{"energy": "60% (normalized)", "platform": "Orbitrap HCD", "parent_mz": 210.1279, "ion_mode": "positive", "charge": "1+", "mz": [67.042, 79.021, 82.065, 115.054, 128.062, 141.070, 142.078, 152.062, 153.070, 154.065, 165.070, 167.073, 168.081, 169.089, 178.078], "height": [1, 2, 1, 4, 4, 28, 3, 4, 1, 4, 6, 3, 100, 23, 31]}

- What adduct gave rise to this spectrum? [M+H]+
- Which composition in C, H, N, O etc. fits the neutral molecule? C15H15N
- Which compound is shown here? Centanafadine
- Inferred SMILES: c1ccc2cc(C34CNCC3C4)ccc2c1
